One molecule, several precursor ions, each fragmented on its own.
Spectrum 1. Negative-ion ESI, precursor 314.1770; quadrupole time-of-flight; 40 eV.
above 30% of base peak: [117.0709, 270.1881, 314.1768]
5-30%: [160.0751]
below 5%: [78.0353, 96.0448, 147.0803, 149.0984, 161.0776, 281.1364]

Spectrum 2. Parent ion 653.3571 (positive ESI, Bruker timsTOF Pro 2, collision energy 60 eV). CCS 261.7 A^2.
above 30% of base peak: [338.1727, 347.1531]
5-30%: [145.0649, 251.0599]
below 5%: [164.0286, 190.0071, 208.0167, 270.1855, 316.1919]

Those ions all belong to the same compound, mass 315.1843 from 314.1770 as [M-H]-; 315.1839 from 653.3571 as [2M+Na]+.
What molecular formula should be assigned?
C19H25NO3
MS2 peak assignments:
from the [M-H]- precursor, 270.1881 C18H24NO-; 160.0751 C10H10NO-; 117.0709 C9H9-; 96.0448 C5H6NO-; 78.0353 C5H4N-
Suggested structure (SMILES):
CC(C)(C(=O)O)C1CCCN(C(=O)c2cccc(C3CC3)c2)C1
